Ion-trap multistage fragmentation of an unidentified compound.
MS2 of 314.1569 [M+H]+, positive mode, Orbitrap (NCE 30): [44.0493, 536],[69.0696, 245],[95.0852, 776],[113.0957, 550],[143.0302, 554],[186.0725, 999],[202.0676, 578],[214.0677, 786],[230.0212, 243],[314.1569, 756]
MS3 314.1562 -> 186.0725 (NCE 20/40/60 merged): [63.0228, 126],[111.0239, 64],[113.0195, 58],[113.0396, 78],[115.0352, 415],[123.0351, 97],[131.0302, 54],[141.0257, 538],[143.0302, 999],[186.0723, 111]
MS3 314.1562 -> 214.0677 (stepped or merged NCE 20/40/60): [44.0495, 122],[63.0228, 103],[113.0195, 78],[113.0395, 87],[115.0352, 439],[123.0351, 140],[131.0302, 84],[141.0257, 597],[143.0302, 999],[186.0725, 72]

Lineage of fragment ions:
C16H22F2NO3+ -(C7H12O2)-> C9H10F2NO+
C16H22F2NO3+ -(C6H12O)-> C10H10F2NO2+
1. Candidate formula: C16H21F2NO3
2. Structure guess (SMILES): CN(CC1(C)CCOCC1)C(=O)COc1ccc(F)c(F)c1
3. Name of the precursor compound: 2-(3,4-difluorophenoxy)-N-methyl-N-[(4-methyloxan-4-yl)methyl]acetamide
